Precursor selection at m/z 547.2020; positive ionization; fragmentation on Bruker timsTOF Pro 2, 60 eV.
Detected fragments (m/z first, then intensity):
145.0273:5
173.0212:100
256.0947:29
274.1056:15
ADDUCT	[2M+H]+
NEUTRAL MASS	273.0977
FORMULA	C13H14F3NO2
GROUPS	amide, alcohol, benzene ring, piperidine, trifluoromethyl
SMILES	C1CN(C(=O)c2cccc(C(F)(F)F)c2)CCC1O
NAME	1-[3-(trifluoromethyl)benzoyl]piperidin-4-ol
